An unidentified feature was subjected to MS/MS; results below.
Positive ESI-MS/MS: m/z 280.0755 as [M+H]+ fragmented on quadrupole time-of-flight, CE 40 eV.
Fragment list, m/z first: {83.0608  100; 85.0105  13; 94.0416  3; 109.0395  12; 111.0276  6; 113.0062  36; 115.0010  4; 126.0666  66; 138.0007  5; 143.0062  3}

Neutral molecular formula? C12H13N3O3S
Annotated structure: c1cc(C(=O)NC(CC(=O)O)c2cccs2)n(C)n1
